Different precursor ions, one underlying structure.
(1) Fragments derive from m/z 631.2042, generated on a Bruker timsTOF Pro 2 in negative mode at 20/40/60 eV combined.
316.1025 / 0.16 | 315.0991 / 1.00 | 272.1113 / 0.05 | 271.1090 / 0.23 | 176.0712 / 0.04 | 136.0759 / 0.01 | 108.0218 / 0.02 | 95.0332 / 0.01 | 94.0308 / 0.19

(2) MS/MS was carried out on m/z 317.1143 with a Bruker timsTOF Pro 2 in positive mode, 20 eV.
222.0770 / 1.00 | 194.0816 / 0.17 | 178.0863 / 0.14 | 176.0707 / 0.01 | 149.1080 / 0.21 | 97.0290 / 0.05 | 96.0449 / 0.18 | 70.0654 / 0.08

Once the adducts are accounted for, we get 316.1057 from 631.2042 as [2M-H]-; 316.1070 from 317.1143 as [M+H]+.
Formula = C16H16N2O5
Fragments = from the [M+H]+ precursor, 222.0770 C11H12NO4+; 194.0816 C10H12NO3+; 178.0863 C10H12NO2+; 96.0449 C5H6NO+; 70.0654 C4H8N+
Smiles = c1cccn(Cc2ccc(C(=O)N3CCCC3C(=O)O)o2)c1=O
